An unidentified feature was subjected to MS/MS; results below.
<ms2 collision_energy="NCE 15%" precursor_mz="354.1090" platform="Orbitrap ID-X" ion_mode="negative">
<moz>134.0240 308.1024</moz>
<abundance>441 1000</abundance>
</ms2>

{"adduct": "[M+HCOO]-", "formula": "C17H15N3O3", "smiles": "c1cccc2oc(=O)n(CCC(=O)NN=Cc3ccccc3)c12"}
